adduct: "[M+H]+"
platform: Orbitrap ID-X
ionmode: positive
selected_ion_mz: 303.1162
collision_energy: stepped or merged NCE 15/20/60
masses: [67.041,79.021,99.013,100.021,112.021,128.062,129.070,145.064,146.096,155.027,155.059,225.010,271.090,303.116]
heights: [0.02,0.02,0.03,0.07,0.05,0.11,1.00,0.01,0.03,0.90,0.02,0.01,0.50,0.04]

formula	C16H18N2O2S
smiles	COC1(CNC(=O)Nc2cccs2)Cc2ccccc2C1
